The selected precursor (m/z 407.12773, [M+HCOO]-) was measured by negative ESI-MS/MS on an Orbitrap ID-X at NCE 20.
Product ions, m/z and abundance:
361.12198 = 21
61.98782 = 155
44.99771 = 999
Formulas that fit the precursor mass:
C21H19ClN4 (-0.8 ppm), C18H22N2O4S (-1.4 ppm), C10H24ClFN6O3S (-2.2 ppm), C26H18O2 (-3.2 ppm); 54 CHNOPSFCl formulas within 5 ppm
Give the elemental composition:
C18H22N2O4S
Structure, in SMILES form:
CC(=O)N1CC2(C1)C(C(=O)N1CCc3ccccc3C1)CCS2(=O)=O
